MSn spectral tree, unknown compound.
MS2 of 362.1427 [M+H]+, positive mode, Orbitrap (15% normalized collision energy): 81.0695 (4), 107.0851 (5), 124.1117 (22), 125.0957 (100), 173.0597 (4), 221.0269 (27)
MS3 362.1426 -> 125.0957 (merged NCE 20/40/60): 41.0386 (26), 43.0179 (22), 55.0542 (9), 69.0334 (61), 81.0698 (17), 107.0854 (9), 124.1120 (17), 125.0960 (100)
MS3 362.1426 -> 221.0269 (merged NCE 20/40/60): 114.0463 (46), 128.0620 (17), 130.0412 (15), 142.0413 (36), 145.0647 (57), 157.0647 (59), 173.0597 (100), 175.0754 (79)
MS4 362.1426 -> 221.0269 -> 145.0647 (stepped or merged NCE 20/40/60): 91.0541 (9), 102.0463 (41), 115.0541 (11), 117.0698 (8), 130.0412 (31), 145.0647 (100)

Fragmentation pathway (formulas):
C19H24NO4S+ -(C11H11NO3S)-> C8H13O+
C19H24NO4S+ -(C8H15NO)-> C11H9O3S+ -(CO2S)-> C10H9O+
Best-fit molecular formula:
C19H23NO4S
2D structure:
COc1ccc(S(=O)(=O)NC2(C)CCOC2C2CC2)c2ccccc12
